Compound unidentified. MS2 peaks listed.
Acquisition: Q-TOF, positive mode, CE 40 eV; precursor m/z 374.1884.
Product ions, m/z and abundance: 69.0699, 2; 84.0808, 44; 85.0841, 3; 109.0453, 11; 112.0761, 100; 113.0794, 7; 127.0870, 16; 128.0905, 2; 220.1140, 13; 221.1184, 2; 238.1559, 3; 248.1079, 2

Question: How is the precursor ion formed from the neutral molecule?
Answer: [M+H]+
Question: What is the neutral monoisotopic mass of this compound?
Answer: 373.1802
Question: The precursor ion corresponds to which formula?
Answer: C20H25FN3O3+
Question: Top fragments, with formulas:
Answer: 220.1140 C13H15FNO+; 127.0870 C6H11N2O+; 112.0761 C6H10NO+; 109.0453 C7H6F+; 84.0808 C5H10N+
Question: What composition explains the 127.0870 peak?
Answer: C6H11N2O+
Question: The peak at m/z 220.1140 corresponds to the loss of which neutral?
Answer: C7H10N2O2
Question: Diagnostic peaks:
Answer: 109.0453 = fluorobenzyl, 84.0808 = tetrahydropyridinium (piperidine type)
Question: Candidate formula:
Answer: C20H24FN3O3
Question: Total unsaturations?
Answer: 10
Question: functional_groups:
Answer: amide, benzene ring, piperidine, aryl fluoride
Question: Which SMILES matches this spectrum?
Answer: Cc1cc(CN(C)C(=O)C2CCCN(C(=O)Cc3ccc(F)cc3)C2)no1
